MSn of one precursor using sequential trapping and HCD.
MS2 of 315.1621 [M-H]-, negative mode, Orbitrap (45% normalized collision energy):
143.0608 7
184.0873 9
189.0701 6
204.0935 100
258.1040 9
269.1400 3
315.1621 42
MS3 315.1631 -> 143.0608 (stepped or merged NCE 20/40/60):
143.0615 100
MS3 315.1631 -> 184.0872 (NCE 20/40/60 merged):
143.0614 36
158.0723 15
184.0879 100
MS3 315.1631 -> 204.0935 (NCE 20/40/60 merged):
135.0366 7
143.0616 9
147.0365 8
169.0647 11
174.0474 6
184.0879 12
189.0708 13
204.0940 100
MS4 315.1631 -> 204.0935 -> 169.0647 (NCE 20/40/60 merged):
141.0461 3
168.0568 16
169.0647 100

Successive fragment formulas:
C17H20FN4O- -(C6H10FNO)-> C11H10N3-
C17H20FN4O- -(C6H9NO)-> C11H11FN3- -(CH4F)-> C10H7N3-
FORMULA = C17H21FN4O
SMILES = Cc1cc(C)n(-c2ccc(NC(=O)C3CCN(C)C3)cc2F)n1
